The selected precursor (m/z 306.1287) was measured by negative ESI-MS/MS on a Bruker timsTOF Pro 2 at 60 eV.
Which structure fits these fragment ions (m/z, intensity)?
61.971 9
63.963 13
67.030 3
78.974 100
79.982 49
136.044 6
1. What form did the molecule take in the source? [M-H]-
2. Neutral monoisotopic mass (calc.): 307.1354
3. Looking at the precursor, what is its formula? C15H20N3O2S-
4. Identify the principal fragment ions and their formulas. 79.982 H2NO2S-, 78.974 HNO2S-, 63.963 O2S-
5. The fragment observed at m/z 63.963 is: O2S-
6. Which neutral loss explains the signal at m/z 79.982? C15H18N2
7. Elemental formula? C15H21N3O2S
8. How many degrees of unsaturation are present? 7
9. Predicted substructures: sulfonamide; benzene ring; pyrazole
10. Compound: N-({2-[(1H-pyrazol-1-yl)methyl]phenyl}methyl)butane-1-sulfonamide
11. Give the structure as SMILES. CCCCS(=O)(=O)NCc1ccccc1Cn1cccn1
